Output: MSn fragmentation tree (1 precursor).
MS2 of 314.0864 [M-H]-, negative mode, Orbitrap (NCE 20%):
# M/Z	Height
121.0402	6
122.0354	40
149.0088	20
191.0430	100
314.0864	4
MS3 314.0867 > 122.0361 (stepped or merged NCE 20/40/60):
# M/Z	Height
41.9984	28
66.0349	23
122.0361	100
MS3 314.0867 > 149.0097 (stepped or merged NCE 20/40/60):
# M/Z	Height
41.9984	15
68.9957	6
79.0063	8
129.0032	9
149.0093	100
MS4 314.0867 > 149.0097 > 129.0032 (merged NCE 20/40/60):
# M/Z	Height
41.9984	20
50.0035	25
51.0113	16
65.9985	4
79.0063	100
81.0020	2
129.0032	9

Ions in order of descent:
C12H11F3N5O2- -(C7H7F3N2O)-> C5H4N3O-
Provide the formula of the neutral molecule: C12H12F3N5O2
What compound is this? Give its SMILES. [nH]1nc(NC(=O)C(C)n2nc(C(F)(F)F)ccc2=O)cc1C
